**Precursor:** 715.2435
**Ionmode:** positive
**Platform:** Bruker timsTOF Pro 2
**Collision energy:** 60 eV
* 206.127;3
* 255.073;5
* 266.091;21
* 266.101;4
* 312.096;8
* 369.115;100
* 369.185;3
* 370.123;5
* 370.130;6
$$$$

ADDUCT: [2M+Na]+
FORMULA: C16H18N4O5
RDBE: 10
GROUPS: carboxylic acid, amide, methoxy, benzene ring, pyrazole
SMILES: COc1ccc(C)cc1-n1ccc(C(=O)NCC(=O)NCC(=O)O)n1
